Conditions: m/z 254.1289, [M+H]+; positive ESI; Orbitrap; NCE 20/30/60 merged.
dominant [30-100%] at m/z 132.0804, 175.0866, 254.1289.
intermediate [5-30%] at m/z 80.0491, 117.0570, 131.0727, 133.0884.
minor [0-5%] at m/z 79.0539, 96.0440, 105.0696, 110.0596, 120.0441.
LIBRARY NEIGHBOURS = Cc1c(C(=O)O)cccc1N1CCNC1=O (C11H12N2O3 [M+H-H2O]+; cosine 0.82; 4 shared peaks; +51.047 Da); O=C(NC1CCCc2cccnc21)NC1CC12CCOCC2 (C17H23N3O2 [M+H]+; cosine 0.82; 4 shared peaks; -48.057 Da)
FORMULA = C15H15N3O
SMILES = O=C(NCc1ccc(C2CC2)nc1)c1ccccn1
